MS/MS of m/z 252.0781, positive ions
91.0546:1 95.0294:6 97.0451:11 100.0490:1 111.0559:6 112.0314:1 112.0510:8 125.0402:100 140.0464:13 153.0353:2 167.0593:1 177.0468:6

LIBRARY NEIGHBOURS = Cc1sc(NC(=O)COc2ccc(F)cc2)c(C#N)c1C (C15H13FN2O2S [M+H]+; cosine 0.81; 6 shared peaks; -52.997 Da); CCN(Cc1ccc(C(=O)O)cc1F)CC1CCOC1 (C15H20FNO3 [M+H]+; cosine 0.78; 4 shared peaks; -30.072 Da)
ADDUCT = [M+H]+
FORMULA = C11H10FN3O3
FRAGMENTS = 125.0402 C7H6FO+, 112.0510 C4H6N3O+, 97.0451 C6H6F+
SMILES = O=C(COc1ccc(F)cc1)Nc1nonc1C
INSTRUMENT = Bruker timsTOF Pro 2
COLLISION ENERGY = 20 eV
CCS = 154.4
